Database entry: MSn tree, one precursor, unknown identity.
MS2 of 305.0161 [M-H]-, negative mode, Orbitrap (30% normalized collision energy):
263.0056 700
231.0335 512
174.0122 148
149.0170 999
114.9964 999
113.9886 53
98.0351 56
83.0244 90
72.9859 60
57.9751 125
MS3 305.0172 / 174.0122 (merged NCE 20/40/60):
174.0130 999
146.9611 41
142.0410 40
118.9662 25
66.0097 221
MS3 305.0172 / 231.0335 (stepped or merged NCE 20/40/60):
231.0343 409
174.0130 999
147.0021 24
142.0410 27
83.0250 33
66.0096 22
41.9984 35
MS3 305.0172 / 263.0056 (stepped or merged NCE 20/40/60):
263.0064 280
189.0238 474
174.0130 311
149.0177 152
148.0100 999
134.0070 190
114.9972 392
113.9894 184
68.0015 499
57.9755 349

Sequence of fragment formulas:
C12H9N4O2S2-, minus C2H2O gives C10H7N4OS2-
Based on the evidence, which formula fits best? C12H10N4O2S2. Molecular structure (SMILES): Cc1nnc(SCC(=O)Nc2nc3ccccc3s2)o1.
